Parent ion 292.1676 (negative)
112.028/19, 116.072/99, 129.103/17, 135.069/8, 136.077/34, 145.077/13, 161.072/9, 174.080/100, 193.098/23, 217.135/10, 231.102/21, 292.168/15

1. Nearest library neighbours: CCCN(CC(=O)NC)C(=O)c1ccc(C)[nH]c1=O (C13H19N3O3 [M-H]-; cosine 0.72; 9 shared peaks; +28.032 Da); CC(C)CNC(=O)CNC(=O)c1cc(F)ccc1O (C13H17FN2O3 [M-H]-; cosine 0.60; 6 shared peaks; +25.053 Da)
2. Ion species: [M-H]-
3. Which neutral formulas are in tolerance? C12H24FN3O4 (-0.7 ppm), C8H23N9OS (+0.8 ppm), C14H28ClNO3 (-3.1 ppm), C15H23N3O3 (+3.2 ppm), C13H25F2N3S (+3.9 ppm); 6 CHNOPSFCl formulas within 5 ppm
4. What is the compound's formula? C15H23N3O3
5. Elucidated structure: CNC(=O)C(NC(=O)c1ccc(C(C)C)[nH]c1=O)C(C)C
6. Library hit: (2S)-N,3-dimethyl-2-{[2-oxo-6-(propan-2-yl)-1,2-dihydropyridin-3-yl]formamido}butanamide
7. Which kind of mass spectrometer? Orbitrap ID-X
8. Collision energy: NCE 45
